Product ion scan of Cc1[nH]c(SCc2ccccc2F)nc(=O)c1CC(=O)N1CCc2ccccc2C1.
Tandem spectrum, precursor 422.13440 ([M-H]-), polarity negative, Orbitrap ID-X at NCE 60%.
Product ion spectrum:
(57.97514, 10%),(135.00194, 7%),(136.00946, 21%),(179.99905, 100%)
